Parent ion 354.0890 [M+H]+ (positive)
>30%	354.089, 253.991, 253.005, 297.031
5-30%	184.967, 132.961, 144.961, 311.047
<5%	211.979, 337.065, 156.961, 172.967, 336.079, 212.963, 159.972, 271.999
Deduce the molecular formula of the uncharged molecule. C15H17Cl2N5O. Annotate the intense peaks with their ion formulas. 297.031 C12H11Cl2N4O+, 253.991 C10H6Cl2N3O+, 253.005 C10H7Cl2N4+. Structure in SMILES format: Cc1nc(C(=O)N2CCNCC2C)nn1-c1c(Cl)cccc1Cl. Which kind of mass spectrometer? Bruker timsTOF Pro 2. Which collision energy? 20/40/60 eV combined. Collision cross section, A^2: 176.6.
